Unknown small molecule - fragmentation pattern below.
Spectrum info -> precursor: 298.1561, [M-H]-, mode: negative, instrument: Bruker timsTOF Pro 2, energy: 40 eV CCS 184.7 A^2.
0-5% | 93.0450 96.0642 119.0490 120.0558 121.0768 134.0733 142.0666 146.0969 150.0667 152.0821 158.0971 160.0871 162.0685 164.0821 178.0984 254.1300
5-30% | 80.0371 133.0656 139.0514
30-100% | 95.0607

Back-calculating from [M-H]-, 298.1561 + 1.0073 yields a neutral mass of 299.1634 Da.
24 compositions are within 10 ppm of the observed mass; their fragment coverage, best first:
C17H21N3O2 0.0 ppm, 98%
C14H22FN3O3 -3.8 ppm, 98%
C10H18FN9O +5.2 ppm, 87%
C12H22ClN7 +2.9 ppm, 85%
C8H23FN7O2P -0.4 ppm, 80%
Equal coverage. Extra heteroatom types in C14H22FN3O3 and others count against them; C17H21N3O2 stands (0.0 ppm, RDBE 9).
Working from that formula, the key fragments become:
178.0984 C9H12N3O-, loss of C8H8O
146.0969 C10H12N-, loss of C7H8N2O2
133.0656 C9H9O-, loss of C8H11N3O
95.0607 C5H7N2-, loss of C12H13NO2
80.0371 C4H4N2-, loss of C13H16NO2
Substructure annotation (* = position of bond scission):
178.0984 *CCN(C*)C(=O)c1[nH]cnc1CC
95.0607 *c1[nH]cnc1CC
80.0371 *Cc1nc[nH]c1*
Match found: C17H21N3O2 / CCc1nc[nH]c1C(=O)N1CCOC(C)(c2ccccc2)C1
